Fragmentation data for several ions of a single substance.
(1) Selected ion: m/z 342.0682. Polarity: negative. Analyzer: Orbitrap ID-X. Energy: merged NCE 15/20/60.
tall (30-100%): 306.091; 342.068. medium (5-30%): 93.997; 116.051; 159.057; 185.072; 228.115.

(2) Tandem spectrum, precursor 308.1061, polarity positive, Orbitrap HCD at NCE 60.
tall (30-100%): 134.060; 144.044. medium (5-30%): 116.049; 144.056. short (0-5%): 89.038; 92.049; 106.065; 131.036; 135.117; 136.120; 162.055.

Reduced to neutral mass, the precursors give 307.0988 from 342.0682 as [M+Cl]-, 307.0988 from 308.1061 as [M+H]+.
Based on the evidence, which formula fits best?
C14H17N3O3S
Can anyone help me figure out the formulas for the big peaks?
from the [M+Cl]- precursor, 306.091 C14H16N3O3S-; 185.072 C11H9N2O-; 159.057 C9H7N2O-; 116.051 C8H6N-; 93.997 CH4NO2S-
Annotated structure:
CS(=O)(=O)N1CCN(C(=O)c2cccc3cc[nH]c23)CC1
